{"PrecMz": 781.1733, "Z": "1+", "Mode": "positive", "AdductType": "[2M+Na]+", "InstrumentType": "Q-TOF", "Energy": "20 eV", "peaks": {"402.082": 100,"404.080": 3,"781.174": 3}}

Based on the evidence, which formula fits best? C18H21NO4S2.
